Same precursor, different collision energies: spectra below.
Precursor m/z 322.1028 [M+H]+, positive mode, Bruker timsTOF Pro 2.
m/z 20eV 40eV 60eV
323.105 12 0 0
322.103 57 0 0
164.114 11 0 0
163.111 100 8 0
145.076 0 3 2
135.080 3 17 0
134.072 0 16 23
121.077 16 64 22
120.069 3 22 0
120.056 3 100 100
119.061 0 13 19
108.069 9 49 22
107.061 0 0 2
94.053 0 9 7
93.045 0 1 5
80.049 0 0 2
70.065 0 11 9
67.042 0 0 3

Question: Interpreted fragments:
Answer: 134.072 C7H8N3+; 119.061 C7H7N2+; 70.065 C4H8N+
Question: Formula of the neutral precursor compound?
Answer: C15H16FN3O2S
Question: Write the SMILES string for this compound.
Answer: O=S(=O)(Nc1cccnc1N1CCCC1)c1cccc(F)c1
